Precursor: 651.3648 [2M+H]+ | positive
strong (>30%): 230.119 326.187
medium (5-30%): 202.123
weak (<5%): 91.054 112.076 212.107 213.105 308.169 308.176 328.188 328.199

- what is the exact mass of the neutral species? 325.1790
- what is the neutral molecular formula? C19H23N3O2
- State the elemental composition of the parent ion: C38H47N6O4+
- Annotate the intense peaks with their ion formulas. 326.187 C19H24N3O2+; 230.119 C14H16NO2+; 202.123 C13H16NO+
- Elucidated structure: Cc1cc(C)n(Cc2ccc(C(=O)N3CC(O)C4(CC4)C3)cc2)n1
- What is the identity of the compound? 5-{4-[(3,5-dimethyl-1H-pyrazol-1-yl)methyl]benzoyl}-5-azaspiro[2.4]heptan-7-ol
- Which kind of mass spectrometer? Bruker timsTOF Pro 2
- CE: 20/40/60 eV combined
- Collision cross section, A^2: 259.5
